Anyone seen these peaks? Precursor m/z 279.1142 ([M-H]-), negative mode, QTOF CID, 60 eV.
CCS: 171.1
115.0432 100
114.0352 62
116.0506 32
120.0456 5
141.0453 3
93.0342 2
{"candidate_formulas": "C17H16N2O2 (+1.1 ppm), C15H21O3P (-4.8 ppm), C13H22ClFO3 (-9.5 ppm); 25 CHNOPSFCl formulas within 10 ppm", "formula": "C17H16N2O2", "fragments": "120.0456 C7H6NO-; 116.0506 C8H6N-; 115.0432 C8H5N-; 114.0352 C8H4N-", "smiles": "COc1cccc(CNC(=O)c2ccc3cc[nH]c3c2)c1"}
